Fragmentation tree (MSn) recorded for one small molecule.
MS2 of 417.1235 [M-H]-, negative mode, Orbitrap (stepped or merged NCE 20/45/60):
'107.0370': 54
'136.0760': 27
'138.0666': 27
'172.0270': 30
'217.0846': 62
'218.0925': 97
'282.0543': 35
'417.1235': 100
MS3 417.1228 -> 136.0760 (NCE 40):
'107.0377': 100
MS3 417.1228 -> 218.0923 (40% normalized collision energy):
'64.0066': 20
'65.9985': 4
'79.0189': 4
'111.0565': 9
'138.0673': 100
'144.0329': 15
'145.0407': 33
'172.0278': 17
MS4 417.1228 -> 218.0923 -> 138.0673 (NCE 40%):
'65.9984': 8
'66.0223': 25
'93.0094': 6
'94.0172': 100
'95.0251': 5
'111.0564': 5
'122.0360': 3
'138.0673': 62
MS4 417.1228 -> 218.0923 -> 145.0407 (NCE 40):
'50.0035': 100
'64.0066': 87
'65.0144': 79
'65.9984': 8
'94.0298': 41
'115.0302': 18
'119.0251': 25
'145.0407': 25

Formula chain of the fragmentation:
C19H21N4O5S- -(C11H11N3O4S)-> C8H10NO-
C19H21N4O5S- -(C8H9NO3S)-> C11H12N3O2- -(C5H4O)-> C6H8N3O-
C19H21N4O5S- -(C8H9NO3S)-> C11H12N3O2- -(C3H7NO)-> C8H5N2O-
Suggest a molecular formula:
C19H22N4O5S
Name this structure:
5-{4-[(4-ETHOXYPHENYL)SULFAMOYL]-5-METHYLFURAN-2-YL}-N,N-DIMETHYL-1H-PYRAZOLE-4-CARBOXAMIDE
Give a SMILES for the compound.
CCOc1ccc(NS(=O)(=O)c2cc(-c3[nH]ncc3C(=O)N(C)C)oc2C)cc1
